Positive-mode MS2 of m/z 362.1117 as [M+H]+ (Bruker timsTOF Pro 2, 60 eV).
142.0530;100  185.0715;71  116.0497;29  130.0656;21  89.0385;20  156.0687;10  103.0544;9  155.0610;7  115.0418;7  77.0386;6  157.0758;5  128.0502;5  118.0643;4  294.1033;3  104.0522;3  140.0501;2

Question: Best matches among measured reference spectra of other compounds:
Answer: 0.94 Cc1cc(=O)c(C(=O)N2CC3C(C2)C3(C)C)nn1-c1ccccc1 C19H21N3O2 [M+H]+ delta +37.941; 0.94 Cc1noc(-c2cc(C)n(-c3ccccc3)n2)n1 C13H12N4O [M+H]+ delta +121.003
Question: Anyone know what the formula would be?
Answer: C18H14F3N3O2
Question: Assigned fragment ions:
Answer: 156.0687 C10H8N2+, 142.0530 C9H6N2+, 77.0386 C6H5+
Question: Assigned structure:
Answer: Cc1cc(C(=O)Nc2ccc(OC(F)F)c(F)c2)nn1-c1ccccc1
Question: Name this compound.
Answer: N-[4-(difluoromethoxy)-3-fluorophenyl]-5-methyl-1-phenyl-1H-pyrazole-3-carboxamide
